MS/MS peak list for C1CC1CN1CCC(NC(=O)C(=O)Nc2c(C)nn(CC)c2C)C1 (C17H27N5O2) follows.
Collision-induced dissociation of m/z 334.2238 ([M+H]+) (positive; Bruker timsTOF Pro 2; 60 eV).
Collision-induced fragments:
166.0978 999 C8H12N3O+
138.0669 947 C6H8N3O+
125.0714 451 C6H9N2O+
95.0606 220 C5H7N2+
70.0654 150 C4H8N+
69.0447 133 C3H5N2+
113.0714 111 C5H9N2O+
68.0492 86 C4H6N+
85.0397 76 C3H5N2O+
167.1187 68 C9H15N2O+
82.0650 61 C5H8N+
121.0411 50 C6H5N2O+
Ion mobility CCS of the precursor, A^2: 191.9
